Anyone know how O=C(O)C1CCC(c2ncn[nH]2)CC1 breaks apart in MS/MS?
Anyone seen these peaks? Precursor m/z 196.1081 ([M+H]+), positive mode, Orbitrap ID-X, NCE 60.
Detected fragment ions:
m/z,intensidad,asignación
43.029,33,
53.038,44,C4H5+
54.034,28,
55.054,94,C4H7+
67.054,195,C5H7+
70.040,660,C2H4N3+
79.054,215,C6H7+
81.070,851,C6H9+
83.048,80,C3H5N3+
84.055,169,C3H6N3+
86.003,26,
96.055,1000,C4H6N3+
100.050,27,
108.055,169,C5H6N3+
120.055,22,C6H6N3+
122.071,144,C6H8N3+
150.103,371,C8H12N3+
